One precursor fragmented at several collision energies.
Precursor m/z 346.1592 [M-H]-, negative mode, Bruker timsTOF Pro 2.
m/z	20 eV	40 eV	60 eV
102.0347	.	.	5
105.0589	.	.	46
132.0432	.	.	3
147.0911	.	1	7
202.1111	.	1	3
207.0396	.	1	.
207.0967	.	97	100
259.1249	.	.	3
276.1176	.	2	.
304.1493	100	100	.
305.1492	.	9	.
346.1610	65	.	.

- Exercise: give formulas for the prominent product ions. 304.1493 C16H22N3OS-, 105.0589 C7H7N-
- What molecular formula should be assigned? C18H25N3O2S
- Any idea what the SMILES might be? CC(=O)N1CCCC1C(=O)Nc1cccc(CN2CCSCC2)c1
